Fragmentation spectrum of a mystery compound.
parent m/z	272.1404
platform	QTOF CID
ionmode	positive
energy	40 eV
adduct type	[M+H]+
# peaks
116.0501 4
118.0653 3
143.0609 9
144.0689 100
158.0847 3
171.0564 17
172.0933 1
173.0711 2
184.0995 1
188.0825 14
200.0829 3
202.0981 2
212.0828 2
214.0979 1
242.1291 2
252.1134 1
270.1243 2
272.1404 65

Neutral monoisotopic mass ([M+H]+): 272.1404 - 1.0073 = 271.1331 Da
Against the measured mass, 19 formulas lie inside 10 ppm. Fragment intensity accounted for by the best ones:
C15H17N3O2 +3.9 ppm, 99%
C7H21N5O4S +6.3 ppm, 34%
C10H15F2N7 -9.5 ppm, 67%
C8H14FN9O +9.5 ppm, 99%
Result: C15H17N3O2 (+3.9 ppm, RDBE 9). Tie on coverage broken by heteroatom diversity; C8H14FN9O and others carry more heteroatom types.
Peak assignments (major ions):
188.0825 C10H10N3O+, loss of C5H8O
171.0564 C10H7N2O+, loss of C5H11NO
144.0689 C9H8N2+, loss of C6H10NO2
143.0609 C9H7N2+, loss of C6H11NO2
116.0501 C8H6N+, loss of C7H12N2O2
Substructure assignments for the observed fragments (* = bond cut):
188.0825 *NC(=O)c1ccc(-n2ccnc2)cc1
171.0564 *C(=O)c1ccc(-n2ccnc2)cc1
144.0689 *c1ccc(-n2ccnc2)cc1
143.0609 *c1ccc(-n2ccnc2)cc1
With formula C15H17N3O2, the structure that explains the spectrum is O=C(NCC1CCCO1)c1ccc(-n2ccnc2)cc1.
